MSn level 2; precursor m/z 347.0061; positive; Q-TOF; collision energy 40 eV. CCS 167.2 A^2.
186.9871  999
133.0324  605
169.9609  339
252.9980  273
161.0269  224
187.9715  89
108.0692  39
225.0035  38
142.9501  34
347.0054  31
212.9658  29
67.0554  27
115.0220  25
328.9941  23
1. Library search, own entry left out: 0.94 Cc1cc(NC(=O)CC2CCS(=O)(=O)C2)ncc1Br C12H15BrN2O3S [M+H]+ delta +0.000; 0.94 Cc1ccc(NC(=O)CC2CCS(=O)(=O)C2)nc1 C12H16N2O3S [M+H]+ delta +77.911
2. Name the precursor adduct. [M+H]+
3. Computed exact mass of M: 345.9987
4. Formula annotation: C12H15BrN2O3S
5. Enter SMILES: Cc1nc(NC(=O)CC2CCS(=O)(=O)C2)ccc1Br
